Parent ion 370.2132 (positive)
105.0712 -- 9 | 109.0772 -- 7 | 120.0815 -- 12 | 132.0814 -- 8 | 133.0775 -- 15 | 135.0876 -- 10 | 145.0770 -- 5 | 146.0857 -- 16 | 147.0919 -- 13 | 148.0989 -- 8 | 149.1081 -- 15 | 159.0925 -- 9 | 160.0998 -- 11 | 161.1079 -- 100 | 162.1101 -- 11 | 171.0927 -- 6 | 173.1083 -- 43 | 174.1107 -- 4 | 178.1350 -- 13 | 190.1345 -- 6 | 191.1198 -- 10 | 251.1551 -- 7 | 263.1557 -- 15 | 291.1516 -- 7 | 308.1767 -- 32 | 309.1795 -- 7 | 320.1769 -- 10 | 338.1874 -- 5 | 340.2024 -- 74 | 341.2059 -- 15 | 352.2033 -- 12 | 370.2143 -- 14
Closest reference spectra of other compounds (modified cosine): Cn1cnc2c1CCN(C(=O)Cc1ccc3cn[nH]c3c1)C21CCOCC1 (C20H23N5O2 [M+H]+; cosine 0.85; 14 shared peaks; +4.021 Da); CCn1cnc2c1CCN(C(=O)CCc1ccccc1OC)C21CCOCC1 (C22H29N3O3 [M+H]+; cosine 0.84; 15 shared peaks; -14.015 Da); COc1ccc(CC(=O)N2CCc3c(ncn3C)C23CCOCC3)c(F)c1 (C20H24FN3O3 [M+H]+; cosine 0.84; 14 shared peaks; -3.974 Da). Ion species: [M+H]+. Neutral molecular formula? C21H27N3O3. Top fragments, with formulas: 340.2024 C20H26N3O2+; 308.1767 C19H22N3O+; 173.1083 C11H13N2+; 161.1079 C10H13N2+; 149.1081 C9H13N2+; 147.0919 C9H11N2+; 146.0857 C9H10N2+; 133.0775 C8H9N2+. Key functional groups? amide, methoxy, benzene ring, imidazole. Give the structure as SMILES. COCc1cccc(CC(=O)N2CCc3c(ncn3C)C23CCOCC3)c1. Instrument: Bruker timsTOF Pro 2. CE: 40 eV. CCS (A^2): 184.7.
